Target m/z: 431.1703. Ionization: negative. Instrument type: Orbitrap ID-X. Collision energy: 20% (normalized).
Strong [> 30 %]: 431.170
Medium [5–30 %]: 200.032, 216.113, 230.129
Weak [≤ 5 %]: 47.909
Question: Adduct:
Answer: [M-H]-
Question: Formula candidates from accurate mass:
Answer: C22H23F3N4O2 (+0.6 ppm), C19H24F4N4O3 (-2.0 ppm), C18H30FN4O3PS (+3.6 ppm); 87 CHNOPSFCl formulas within 5 ppm
Question: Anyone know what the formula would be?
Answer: C22H23F3N4O2
Question: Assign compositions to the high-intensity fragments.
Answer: 230.129 C13H16N3O-, 216.113 C12H14N3O-
Question: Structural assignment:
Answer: Cc1cc(-c2nnc(C3CCC3)o2)c(C)n1CC(=O)NCc1ccccc1C(F)(F)F
